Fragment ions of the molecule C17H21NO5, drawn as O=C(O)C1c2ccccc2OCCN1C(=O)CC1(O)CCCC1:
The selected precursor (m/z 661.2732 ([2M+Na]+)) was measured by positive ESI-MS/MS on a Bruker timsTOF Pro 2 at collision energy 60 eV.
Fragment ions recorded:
Mass,rel. int.,assignment
342.1316,57,C17H21NNaO5+
314.1369,9,C16H21NNaO4+
216.0646,24,C12H10NO3+
167.0687,100,
149.0587,9,C9H9O2+
148.0762,7,C9H10NO+
